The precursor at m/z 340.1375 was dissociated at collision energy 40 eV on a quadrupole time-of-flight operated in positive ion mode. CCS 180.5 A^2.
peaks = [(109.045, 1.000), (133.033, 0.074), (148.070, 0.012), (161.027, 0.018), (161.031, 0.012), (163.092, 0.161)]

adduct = [M+H]+
formula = C17H22FNO3S
smiles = c1cc(F)ccc1C(NC(=O)CC1CCS(=O)(=O)C1)C1CCC1
name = N-[cyclobutyl(4-fluorophenyl)methyl]-2-(1,1-dioxo-1lambda6-thiolan-3-yl)acetamide
